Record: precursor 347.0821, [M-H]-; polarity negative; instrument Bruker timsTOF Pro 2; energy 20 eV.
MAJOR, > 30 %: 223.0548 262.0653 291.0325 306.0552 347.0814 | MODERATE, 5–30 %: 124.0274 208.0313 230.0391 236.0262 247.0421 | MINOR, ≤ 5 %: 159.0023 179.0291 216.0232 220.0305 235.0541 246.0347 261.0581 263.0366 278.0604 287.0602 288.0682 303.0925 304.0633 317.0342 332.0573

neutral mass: 348.0892
precursor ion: C15H15N4O4S-
fragments: 230.0391 C11H8N3OS-, 223.0548 C10H11N2O2S-, 208.0313 C9H8N2O2S-
formula: C15H16N4O4S
rdbe: 10
smiles: COCc1nc(OC)c2c(C)c(C(=O)Nc3conc3C)sc2n1
